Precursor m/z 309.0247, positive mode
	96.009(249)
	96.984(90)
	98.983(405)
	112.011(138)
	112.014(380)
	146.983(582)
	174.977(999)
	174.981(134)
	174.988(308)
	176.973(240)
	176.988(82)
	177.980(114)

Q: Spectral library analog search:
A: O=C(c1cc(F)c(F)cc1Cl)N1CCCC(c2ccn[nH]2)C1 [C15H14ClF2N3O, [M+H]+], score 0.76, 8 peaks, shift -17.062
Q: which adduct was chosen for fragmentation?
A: [M+H-NH3]+
Q: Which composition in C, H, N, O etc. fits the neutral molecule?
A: C14H10ClF2N3O2
Q: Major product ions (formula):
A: 174.977 C7H2ClF2O+, 146.983 C6H2ClF2+, 112.011 C6H2F2+
Q: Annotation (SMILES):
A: c1(NC(=O)c2cc(F)c(F)cc2Cl)cccc(NC(N)=O)c1
Q: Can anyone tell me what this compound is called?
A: N-[3-(carbamoylamino)phenyl]-2-chloro-4,5-difluorobenzamide
Q: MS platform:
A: Bruker timsTOF Pro 2
Q: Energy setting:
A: 60 eV
Q: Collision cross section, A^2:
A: 164.2
